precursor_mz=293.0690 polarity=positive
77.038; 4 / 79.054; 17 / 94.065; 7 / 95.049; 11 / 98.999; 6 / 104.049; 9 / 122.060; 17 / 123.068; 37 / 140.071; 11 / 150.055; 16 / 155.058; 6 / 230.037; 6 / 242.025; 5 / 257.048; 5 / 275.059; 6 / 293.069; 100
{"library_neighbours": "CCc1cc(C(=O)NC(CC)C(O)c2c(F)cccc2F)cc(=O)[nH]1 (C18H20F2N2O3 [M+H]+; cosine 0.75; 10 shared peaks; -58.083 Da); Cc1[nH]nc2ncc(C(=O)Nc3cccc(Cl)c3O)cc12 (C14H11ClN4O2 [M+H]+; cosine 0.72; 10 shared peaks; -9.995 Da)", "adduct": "[M+H]+", "candidate_formulas": "C14H13ClN2O3 (+0.9 ppm), C9H18F2O4S2 (+0.9 ppm), C7H13ClN8OS (-1.5 ppm), C7H19Cl2N4O2P (-1.9 ppm); 29 CHNOPSFCl formulas within 5 ppm", "formula": "C14H13ClN2O3", "neutral_losses": "H2O (water) to 275.059", "diagnostic_ions": "77.038 = phenyl", "rdbe": "9", "smiles": "CCc1cc(C(=O)Nc2ccc(Cl)cc2O)cc(=O)[nH]1", "instrument": "Orbitrap ID-X", "collision_energy": "merged NCE 20/45/60"}
